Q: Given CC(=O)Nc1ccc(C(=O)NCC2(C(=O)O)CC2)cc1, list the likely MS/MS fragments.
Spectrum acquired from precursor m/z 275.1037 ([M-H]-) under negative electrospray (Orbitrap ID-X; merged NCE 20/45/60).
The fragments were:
275.1038,1000 = C14H15N2O4-;
41.9981,501 = CNO-;
134.0606,283 = C8H8NO-;
177.0664,163 = C9H9N2O2-;
92.0500,90 = C6H6N-;
231.1139,42 = C13H15N2O2-;
114.0554,30 = C5H8NO2-
